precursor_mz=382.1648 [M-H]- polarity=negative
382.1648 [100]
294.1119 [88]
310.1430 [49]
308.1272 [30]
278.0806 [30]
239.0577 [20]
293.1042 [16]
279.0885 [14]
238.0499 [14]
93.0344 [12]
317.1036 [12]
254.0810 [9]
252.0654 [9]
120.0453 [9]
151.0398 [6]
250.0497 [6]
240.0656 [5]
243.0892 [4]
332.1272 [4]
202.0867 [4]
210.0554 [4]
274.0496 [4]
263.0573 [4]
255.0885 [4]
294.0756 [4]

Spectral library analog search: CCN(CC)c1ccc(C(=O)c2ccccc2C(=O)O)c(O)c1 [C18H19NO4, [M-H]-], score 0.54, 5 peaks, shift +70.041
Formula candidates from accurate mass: C17H26ClN5O3 (-0.9 ppm), C22H25NO5 (-3.1 ppm), C14H26FN3O8 (+4.4 ppm), C15H25N7O3S (-4.9 ppm); 36 CHNOPSFCl formulas within 5 ppm
Formula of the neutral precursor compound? C22H25NO5
Assign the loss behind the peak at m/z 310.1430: C3H4O2
Molecule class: Quinolines and derivatives / Phenylquinolines
Functional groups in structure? lactam; phenol; alcohol; methoxy; benzene ring; prenyl
Tentative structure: COc1ccc(C2(O)c3c(ccc(CC=C(C)C)c3O)NC(=O)C2OC)cc1
Library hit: peniprequinolone
Instrument: Orbitrap ID-X, MSn scans merged into one pseudo-MS2
CE: merged NCE 20/40/45/60
